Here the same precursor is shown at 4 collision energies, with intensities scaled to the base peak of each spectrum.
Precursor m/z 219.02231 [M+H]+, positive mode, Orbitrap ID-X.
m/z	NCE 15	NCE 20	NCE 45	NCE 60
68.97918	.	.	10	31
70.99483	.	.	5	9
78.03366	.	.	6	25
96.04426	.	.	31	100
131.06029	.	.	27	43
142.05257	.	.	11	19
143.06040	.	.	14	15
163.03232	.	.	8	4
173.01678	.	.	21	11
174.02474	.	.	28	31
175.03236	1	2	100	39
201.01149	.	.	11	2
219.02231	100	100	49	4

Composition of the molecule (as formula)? C10H6N2O2S. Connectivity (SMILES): O=C(O)c1cc2c(nc3ccccn32)s1.
